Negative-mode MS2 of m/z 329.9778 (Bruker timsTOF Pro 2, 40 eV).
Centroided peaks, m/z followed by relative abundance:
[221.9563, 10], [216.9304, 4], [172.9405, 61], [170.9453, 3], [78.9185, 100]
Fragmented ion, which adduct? [M-H]-. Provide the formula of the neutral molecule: C12H11BrFNO4. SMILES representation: O=C(O)C1COCCN1C(=O)c1cc(Br)ccc1F.
